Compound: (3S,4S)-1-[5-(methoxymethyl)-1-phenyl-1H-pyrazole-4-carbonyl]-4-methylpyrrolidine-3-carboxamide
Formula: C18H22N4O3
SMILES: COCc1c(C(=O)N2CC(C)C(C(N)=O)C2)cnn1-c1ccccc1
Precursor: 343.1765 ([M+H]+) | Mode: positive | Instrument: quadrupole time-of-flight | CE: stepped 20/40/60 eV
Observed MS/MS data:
101.0395 2
103.0550 2
117.0581 2
128.0509 17 C9H6N+
130.0661 10
155.0619 11 C10H7N2+
157.0768 5 C10H9N2+
183.0566 53 C11H7N2O+
185.0721 44 C11H9N2O+
215.0825 24 C12H11N2O2+
311.1509 100 C17H19N4O2+
343.1768 6 C18H23N4O3+
Ion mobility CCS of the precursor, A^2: 182.9
